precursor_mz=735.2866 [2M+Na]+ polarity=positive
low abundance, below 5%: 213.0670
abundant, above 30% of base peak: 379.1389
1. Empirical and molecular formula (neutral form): C18H20N4O4
2. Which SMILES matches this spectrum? C1COC(C(=O)NC)CN1C(=O)c1ccc(-c2nc(C3CC3)no2)cc1
3. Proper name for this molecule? 4-[4-(3-cyclopropyl-1,2,4-oxadiazol-5-yl)benzoyl]-N-methylmorpholine-2-carboxamide
4. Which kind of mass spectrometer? Bruker timsTOF Pro 2
5. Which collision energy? 60 eV
6. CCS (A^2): 270.3
